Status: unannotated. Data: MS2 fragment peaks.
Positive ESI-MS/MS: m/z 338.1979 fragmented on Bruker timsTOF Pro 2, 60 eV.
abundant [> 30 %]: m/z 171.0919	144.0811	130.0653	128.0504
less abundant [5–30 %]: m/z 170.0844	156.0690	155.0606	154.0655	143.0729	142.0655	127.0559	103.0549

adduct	[M+H]+
neutral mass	337.1903
precursor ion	C19H24N5O+
fragments	171.0919 C11H11N2+, 170.0844 C11H10N2+, 156.0690 C10H8N2+, 130.0653 C9H8N+, 128.0504 C9H6N+
formula	C19H23N5O
rdbe	11
groups	amide; aniline nitrogen; benzene ring; pyridine; imidazole
smiles	c1cccc2nc(N(C)C)cc(C(=O)NCC(C)Cn3ccnc3)c12
